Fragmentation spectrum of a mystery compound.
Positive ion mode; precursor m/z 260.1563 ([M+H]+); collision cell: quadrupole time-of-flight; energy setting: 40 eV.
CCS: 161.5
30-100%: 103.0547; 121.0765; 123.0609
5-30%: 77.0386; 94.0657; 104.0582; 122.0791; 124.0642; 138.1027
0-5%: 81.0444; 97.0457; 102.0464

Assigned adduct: [M+H]+. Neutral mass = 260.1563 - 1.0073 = 259.1490 Da.
Within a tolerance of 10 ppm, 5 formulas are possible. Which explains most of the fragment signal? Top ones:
C15H18FN3 +2.1 ppm, 92%
C12H19F2N3O -2.3 ppm, 68%
C9H20F3N3O2 -6.7 ppm, 8%
C10H21N5OS +9.0 ppm, 43%
Most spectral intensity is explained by C15H18FN3; it sits at +2.1 ppm with RDBE 8.
Sub-formulas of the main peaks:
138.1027 C7H12N3+, loss of C8H7F
123.0609 C8H8F+, loss of C7H11N3
121.0765 C7H9N2+, loss of C8H10FN
103.0547 C8H7+, loss of C7H12FN3
77.0386 C6H5+, loss of C9H14FN3; phenyl
Interpreted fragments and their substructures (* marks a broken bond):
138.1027 *NC1CCc2[nH]ncc2C1
123.0609 *C(C)c1cccc(F)c1
121.0765 *C1CCc2[nH]ncc2C1
103.0547 *c1cccc(C(*)C)c1
So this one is N-[1-(3-fluorophenyl)ethyl]-4,5,6,7-tetrahydro-1H-indazol-5-amine, C15H18FN3, with SMILES CC(NC1CCc2[nH]ncc2C1)c1cccc(F)c1.
